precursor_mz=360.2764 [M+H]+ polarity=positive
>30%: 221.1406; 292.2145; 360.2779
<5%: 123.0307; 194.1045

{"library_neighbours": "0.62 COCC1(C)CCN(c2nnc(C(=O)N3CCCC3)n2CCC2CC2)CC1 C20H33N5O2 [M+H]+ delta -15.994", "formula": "C20H33N5O", "fragments": "292.2145 C15H26N5O+, 221.1406 C11H17N4O+", "groups": "amide, piperidine, pyrrolidine", "smiles": "CC1CCN(c2nnc(C(=O)N3CCCC3)n2CCC2CC2)CC1(C)C", "instrument": "Bruker timsTOF Pro 2", "collision_energy": "20/40/60 eV combined", "ccs": "191.7"}
